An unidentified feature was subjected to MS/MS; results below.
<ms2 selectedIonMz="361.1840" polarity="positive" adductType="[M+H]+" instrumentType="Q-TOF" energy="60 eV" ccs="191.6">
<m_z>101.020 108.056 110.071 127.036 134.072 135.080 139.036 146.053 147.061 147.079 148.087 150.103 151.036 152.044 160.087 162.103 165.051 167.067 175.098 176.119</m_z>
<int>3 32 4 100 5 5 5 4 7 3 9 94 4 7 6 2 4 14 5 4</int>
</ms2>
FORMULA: C19H22F2N4O
SMILES: Cn1ccc(N2CCCC(NC3CC(c4cc(F)cc(F)c4)C3)C2=O)n1
NAME: 3-{[3-(3,5-difluorophenyl)cyclobutyl]amino}-1-(1-methyl-1H-pyrazol-3-yl)piperidin-2-one
